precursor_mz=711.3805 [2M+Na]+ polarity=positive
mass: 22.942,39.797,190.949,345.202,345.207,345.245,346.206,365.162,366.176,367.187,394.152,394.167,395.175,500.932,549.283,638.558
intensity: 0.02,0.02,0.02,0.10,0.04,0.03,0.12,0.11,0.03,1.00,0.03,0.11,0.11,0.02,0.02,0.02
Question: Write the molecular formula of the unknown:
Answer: C17H24N6O2
Question: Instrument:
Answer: Bruker timsTOF Pro 2
Question: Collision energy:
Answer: 20 eV
Question: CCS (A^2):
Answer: 248.9
